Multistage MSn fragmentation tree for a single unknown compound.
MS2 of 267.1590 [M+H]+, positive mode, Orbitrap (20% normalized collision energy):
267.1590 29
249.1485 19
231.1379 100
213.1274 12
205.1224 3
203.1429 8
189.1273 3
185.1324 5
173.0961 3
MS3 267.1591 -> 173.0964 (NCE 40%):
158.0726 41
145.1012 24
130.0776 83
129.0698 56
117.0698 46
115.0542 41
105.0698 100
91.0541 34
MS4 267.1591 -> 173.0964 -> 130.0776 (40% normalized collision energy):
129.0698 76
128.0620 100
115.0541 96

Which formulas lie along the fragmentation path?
C15H23O4+ -(C3H10O3)-> C12H13O+ -(C2H3O)-> C10H10+
Q: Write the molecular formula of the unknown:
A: C15H22O4
Q: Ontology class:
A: Prenol lipids / Terpene lactones
Q: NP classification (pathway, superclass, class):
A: Terpenoids / Sesquiterpenoids / Guaiane sesquiterpenoids
Q: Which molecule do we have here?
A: Zedoalactone c
Q: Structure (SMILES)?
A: C12CCC(C)(O)C1CC1=C(C)C(=O)OC1CC2(C)O
Q: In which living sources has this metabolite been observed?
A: Curcuma zedoaria, Curcuma phaeocaulis, Curcuma aeruginosa
